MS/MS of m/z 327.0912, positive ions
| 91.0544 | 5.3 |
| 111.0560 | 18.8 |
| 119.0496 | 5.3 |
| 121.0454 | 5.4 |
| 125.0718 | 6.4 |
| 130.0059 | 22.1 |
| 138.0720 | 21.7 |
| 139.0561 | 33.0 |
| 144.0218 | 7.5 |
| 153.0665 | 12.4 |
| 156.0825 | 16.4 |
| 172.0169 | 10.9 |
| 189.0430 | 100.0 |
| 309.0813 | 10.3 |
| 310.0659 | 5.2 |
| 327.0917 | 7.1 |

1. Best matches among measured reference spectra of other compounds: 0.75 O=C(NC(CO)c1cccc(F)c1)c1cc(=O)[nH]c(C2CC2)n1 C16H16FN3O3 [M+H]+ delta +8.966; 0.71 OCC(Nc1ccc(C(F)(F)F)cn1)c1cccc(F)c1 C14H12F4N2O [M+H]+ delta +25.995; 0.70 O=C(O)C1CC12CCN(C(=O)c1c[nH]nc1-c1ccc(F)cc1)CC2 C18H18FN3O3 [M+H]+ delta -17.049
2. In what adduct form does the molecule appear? [M+H]+
3. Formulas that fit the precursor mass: C15H16ClFN2O3 (+1.8 ppm), C13H12F2N4O4 (+3.9 ppm), C9H16F5N2O3P (+6.3 ppm), C16H11FN4O3 (+7.4 ppm), C12H16F2O8 (+8.0 ppm); 79 CHNOPSFCl formulas within 10 ppm
4. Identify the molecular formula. C15H16ClFN2O3
5. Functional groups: amide; alcohol; benzene ring; aryl fluoride; aryl chloride
6. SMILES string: o1nc(C)c(CCC(=O)NC(CO)c2cccc(F)c2)c1Cl
7. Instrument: Bruker timsTOF Pro 2
8. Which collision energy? 20 eV
9. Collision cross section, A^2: 167.1
